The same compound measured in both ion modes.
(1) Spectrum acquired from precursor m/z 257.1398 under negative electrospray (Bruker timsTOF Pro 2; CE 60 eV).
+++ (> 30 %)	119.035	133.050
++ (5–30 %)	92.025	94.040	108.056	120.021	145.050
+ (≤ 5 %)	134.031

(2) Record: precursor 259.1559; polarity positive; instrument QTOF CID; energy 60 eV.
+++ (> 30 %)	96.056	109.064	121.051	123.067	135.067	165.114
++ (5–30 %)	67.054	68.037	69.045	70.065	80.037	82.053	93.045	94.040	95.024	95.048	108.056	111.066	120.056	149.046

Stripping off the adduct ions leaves 258.1471 from 257.1398 as [M-H]-; 258.1486 from 259.1559 as [M+H]+.
Formula: C14H18N4O
Fragments: from the [M-H]- precursor, 145.050 C7H5N4-, 133.050 C6H5N4-, 119.035 C5H3N4-, 108.056 C5H6N3-, 94.040 C4H4N3-
Smiles: O=C(Nc1cncnc1N1CCCC1)C1CC=CC1
